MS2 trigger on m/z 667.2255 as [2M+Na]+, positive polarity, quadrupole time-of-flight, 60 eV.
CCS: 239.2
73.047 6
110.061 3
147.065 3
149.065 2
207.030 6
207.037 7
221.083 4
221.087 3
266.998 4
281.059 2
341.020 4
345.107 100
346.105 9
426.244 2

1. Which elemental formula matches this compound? C16H14N6O2
2. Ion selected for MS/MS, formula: C32H28N12NaO4+
3. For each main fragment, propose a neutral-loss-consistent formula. 345.107 C16H14N6NaO2+, 207.030 C11H3N4O+, 110.061 C6H8NO+
4. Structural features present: benzene ring; pyrimidine
5. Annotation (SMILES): CCc1cnc(Cn2cnc3c(nnn3-c3ccccc3)c2=O)o1
